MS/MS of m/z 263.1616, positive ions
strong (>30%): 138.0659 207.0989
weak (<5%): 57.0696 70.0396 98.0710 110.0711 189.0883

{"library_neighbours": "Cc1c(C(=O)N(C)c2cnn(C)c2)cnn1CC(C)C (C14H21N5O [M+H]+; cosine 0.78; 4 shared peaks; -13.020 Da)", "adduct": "[M+H]+", "formula": "C12H18N6O", "fragments": "207.0989 C8H11N6O+, 138.0659 C6H8N3O+", "smiles": "Cc1cc(NC(=O)Cn2cncn2)n(C(C)(C)C)n1", "instrument": "Orbitrap ID-X", "collision_energy": "NCE 20"}
